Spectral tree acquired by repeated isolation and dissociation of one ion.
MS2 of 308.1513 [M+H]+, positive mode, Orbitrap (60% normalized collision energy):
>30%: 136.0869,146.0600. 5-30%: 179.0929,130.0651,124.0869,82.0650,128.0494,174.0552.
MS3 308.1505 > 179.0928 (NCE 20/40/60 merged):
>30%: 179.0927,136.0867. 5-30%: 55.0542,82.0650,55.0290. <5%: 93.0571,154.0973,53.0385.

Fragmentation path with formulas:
C17H18N5O+ -(C9H7N)-> C8H11N4O+
- What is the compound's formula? C17H17N5O
- Which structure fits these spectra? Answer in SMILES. O=C(NCc1nnc2n1CCCC2)c1ccc2ccccc2n1
